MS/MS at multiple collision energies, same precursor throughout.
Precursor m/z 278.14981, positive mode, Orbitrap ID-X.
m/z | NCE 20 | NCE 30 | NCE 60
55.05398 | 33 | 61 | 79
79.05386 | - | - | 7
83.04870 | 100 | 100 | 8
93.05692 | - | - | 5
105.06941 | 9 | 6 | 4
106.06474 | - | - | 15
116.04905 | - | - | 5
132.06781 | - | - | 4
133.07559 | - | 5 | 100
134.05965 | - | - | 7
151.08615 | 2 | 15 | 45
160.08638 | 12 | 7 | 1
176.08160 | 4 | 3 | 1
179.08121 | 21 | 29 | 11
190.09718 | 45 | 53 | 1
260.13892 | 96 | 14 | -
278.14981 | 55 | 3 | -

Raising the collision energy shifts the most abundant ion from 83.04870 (C5H7O+) to 133.07559 (C8H9N2+).
Adduct	[M+H]+
Fragments	260.13892 C14H18N3O2+, 190.09718 C10H12N3O+, 179.08121 C9H11N2O2+, 160.08638 C9H10N3+, 133.07559 C8H9N2+, 106.06474 C7H8N+, 83.04870 C5H7O+, 55.05398 C4H7+
Formula	C14H19N3O3
Smiles	c1cc(C(=O)NCC(CC)C(=O)O)nc2c1CCNC2
